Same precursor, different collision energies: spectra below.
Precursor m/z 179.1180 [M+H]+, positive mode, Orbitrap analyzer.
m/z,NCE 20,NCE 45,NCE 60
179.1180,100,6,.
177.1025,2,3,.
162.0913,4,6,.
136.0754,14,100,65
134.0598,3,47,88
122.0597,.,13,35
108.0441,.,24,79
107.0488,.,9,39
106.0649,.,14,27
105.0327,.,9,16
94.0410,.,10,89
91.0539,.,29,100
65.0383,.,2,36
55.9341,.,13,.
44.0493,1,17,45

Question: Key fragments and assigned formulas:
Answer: 136.0754 C8H10NO+; 134.0598 C8H8NO+; 122.0597 C7H8NO+; 108.0441 C6H6NO+; 107.0488 C7H7O+; 106.0649 C7H8N+; 105.0327 C7H5O+; 94.0410 C6H6O+
Question: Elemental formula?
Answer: C10H14N2O
Question: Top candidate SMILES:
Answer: Oc1ccc(N2CCNCC2)cc1
Question: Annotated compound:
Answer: 1-(4-Hydroxyphenyl)piperazine
